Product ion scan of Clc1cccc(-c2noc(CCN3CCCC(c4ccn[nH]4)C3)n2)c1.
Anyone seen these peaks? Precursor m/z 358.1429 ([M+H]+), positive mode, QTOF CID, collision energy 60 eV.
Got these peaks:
MZ = 121.0765, ab = 100
MZ = 164.1187, ab = 73
MZ = 81.0453, ab = 50
MZ = 135.0923, ab = 28
MZ = 82.0656, ab = 19
MZ = 95.0621, ab = 16
MZ = 94.0656, ab = 15
MZ = 107.0608, ab = 12
MZ = 136.0894, ab = 10
MZ = 149.0952, ab = 9
MZ = 133.0766, ab = 8
MZ = 83.0734, ab = 6
MZ = 119.0607, ab = 6
MZ = 80.0503, ab = 6
